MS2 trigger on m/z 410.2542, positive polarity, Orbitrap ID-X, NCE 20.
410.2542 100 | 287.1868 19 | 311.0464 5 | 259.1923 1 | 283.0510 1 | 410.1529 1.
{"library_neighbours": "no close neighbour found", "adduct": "[M+H]+", "candidate_formulas": "C18H32ClN9 (0.0 ppm), C23H39NOS2 (-0.9 ppm), C23H31N5O2 (-2.1 ppm), C16H36N5O5P (+3.7 ppm); 22 CHNOPSFCl formulas within 5 ppm", "formula": "C23H31N5O2", "fragments": "287.1868 C16H23N4O+", "smiles": "COc1ccccc1NC(=O)C1CCN(c2cnc(N3CCCCCC3)nc2)CC1", "name": "1-[2-(AZEPAN-1-YL)PYRIMIDIN-5-YL]-N-(2-METHOXYPHENYL)PIPERIDINE-4-CARBOXAMIDE"}
